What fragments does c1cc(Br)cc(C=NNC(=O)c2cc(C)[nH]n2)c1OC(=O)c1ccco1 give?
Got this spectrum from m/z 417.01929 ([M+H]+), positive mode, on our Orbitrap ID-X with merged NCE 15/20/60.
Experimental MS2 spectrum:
+++, > 30 %:
95.01249 [C5H3O2+]	305.00349 [C12H10BrN4O+]	108.05550 [C5H6N3+]	197.95491 [C7H5BrNO+]
++, 5–30 %:
127.05008	142.94893 [C5H4Br+]	109.03950 [C5H5N2O+]	417.01957 [C17H14BrN4O4+]
